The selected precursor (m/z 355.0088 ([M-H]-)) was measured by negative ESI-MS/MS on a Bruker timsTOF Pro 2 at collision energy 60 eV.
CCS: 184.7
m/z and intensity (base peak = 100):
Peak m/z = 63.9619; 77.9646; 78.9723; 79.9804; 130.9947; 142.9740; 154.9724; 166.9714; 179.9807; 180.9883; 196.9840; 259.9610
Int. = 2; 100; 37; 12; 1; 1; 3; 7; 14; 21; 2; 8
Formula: C13H13ClN4O2S2
Precursor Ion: C13H12ClN4O2S2-
Groups: sulfonamide, benzene ring, thiophene, aryl chloride
Smiles: Cc1sc2ccc(Cl)cc2c1S(=O)(=O)NC(C)c1nc[nH]n1
